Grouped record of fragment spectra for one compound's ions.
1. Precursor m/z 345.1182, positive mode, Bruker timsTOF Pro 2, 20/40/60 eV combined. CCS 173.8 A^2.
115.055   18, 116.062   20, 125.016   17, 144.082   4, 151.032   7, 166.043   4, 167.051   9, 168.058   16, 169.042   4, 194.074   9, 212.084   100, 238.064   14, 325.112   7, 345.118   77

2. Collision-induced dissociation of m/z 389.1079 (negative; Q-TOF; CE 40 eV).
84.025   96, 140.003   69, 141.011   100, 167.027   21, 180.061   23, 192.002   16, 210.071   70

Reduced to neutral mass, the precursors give 344.1109 from 345.1182 as [M+H]+; 344.1097 from 389.1079 as [M+HCOO]-.
Suggest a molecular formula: C16H19ClF2N2O2. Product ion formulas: from the [M+HCOO]- precursor, 167.027 C9H8ClO-; 141.011 C7H6ClO-; 84.025 C4H3FN-. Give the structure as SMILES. CC1C(c2cccc(Cl)c2)OCCN1C(=O)NC1CC1C(F)F.
